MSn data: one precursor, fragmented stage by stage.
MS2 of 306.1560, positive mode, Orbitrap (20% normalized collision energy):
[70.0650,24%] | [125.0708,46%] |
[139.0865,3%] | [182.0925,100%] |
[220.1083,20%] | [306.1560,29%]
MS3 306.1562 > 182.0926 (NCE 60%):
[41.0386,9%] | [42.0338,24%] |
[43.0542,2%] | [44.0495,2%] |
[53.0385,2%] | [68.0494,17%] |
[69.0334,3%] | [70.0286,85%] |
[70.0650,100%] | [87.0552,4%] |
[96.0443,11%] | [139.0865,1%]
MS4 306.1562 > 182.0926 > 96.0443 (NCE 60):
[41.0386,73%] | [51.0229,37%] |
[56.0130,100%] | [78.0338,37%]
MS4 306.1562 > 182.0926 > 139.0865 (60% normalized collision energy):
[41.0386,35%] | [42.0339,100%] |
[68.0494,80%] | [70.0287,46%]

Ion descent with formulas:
C14H20N5O3+ -(C6H8N2O)-> C8H12N3O2+ -(C3H6N2O)-> C5H6NO+
C14H20N5O3+ -(C6H8N2O)-> C8H12N3O2+ -(CHNO)-> C7H11N2O+
- Precursor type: [M+H]+
- what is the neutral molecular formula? C14H19N5O3
- Annotation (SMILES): Cc1cc(C)nc(OC2CCN(C(=O)N3CCNC3=O)C2)n1
